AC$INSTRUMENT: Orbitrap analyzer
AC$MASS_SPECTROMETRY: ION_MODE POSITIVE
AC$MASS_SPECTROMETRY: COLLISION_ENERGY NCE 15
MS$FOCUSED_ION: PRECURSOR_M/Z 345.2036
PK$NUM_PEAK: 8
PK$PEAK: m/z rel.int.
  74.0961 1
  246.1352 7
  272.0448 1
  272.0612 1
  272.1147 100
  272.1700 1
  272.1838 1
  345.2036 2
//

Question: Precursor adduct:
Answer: [M+H]+
Question: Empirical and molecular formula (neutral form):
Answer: C17H24N6O2
Question: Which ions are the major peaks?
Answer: 272.1147 C13H14N5O2+; 246.1352 C12H16N5O+
Question: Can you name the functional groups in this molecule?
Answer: urea; pyrazole; pyrimidine
Question: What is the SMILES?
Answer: Cc1nc(-n2nc(C3CC3)cc2NC(=O)NC(C)(C)C)[nH]c(=O)c1C
